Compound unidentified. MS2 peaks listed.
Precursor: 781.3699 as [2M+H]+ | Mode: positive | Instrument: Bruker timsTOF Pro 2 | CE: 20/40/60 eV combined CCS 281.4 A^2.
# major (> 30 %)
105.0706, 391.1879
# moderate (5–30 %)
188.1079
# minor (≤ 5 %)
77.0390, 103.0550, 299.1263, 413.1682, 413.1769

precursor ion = C42H45N12O4+
fragments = 391.1879 C21H23N6O2+; 188.1079 C12H14NO+; 105.0706 C8H9+
formula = C21H22N6O2
rdbe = 14
smiles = Cc1ccc(CN2C(=O)CCC2C(=O)NCc2nnnn2-c2ccccc2)cc1
